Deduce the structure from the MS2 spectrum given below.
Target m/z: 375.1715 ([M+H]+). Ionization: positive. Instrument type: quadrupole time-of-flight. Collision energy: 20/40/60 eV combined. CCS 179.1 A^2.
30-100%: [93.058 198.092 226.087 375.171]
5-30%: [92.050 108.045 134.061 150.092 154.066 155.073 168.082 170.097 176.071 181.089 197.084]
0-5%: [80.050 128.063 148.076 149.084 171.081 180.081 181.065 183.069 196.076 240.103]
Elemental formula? C23H22N2O3
Structure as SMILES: CC1COc2ccccc2N1C(=O)Cc1cccc(OCc2cccnc2)c1
